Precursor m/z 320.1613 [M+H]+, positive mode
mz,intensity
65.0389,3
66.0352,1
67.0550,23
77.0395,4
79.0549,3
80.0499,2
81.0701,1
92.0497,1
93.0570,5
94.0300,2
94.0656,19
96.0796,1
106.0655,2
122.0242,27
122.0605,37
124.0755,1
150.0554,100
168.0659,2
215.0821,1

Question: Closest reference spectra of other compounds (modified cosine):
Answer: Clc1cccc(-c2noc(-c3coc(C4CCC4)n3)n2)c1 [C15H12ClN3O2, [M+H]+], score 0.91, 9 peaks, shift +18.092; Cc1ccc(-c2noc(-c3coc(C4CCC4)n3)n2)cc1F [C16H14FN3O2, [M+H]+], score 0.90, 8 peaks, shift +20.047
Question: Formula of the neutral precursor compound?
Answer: C16H21N3O4
Question: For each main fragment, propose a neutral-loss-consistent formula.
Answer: 150.0554 C8H8NO2+, 122.0605 C7H8NO+, 122.0242 C6H4NO2+
Question: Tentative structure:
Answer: NC(=O)C12CCOCC1CN(C(=O)c1coc(C3CCC3)n1)C2
Question: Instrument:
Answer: Bruker timsTOF Pro 2
Question: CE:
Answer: 60 eV
Question: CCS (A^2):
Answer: 176.0
